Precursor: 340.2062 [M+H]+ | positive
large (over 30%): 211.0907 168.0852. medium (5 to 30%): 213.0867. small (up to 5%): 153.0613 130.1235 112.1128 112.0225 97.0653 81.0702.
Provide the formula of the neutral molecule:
C17H29N3O2S
Fragmentation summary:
211.0907 C10H15N2OS+, 168.0852 C9H14NS+, 153.0613 C8H11NS+, 130.1235 C7H16NO+, 112.0225 C5H6NS+
Functional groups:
alcohol, urea, thiazole
Which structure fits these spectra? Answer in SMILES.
CN(CC1CCCC1O)C(=O)NCCc1csc(C(C)(C)C)n1
Which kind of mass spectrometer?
Bruker timsTOF Pro 2
Energy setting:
40 eV
Collision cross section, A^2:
183.2
